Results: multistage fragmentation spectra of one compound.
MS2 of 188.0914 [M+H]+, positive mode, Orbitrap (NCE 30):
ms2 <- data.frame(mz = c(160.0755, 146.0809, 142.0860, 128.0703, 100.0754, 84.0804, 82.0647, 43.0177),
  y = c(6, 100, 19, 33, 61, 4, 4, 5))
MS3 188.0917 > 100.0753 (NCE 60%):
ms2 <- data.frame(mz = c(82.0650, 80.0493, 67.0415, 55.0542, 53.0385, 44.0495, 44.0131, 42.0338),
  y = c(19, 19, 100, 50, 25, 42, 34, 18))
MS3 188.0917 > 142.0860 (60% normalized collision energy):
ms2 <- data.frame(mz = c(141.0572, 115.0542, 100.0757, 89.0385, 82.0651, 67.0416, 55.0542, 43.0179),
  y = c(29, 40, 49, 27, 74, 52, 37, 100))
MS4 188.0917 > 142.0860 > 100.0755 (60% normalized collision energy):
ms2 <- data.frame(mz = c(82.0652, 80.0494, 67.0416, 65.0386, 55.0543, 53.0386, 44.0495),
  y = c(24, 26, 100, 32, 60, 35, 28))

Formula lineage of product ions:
C8H14NO4+ -(C3H4O3)-> C5H10NO+
C8H14NO4+ -(CH2O2)-> C7H12NO2+ -(C2H2O)-> C5H10NO+
Formula	C8H13NO4
Smiles	CC(=O)N1CCCC(O)(C(=O)O)C1
